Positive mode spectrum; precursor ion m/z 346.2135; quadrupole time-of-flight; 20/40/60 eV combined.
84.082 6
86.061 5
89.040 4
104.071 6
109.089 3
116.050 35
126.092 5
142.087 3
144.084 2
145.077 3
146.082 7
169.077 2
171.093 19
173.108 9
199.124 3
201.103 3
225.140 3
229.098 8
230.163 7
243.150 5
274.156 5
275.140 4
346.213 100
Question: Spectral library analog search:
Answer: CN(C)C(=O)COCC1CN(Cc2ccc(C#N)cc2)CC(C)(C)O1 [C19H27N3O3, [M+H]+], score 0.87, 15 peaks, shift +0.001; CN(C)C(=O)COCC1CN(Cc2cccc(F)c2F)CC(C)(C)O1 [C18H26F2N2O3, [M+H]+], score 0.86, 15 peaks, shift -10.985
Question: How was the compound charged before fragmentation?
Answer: [M+H]+
Question: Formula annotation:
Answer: C19H27N3O3
Question: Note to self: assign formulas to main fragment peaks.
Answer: 229.098 C13H13N2O2+; 173.108 C11H13N2+; 171.093 C11H11N2+; 146.082 C6H12NO3+; 116.050 C8H6N+
Question: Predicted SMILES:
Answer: CN(C)C(=O)COCC1CN(Cc2ccccc2C#N)CC(C)(C)O1
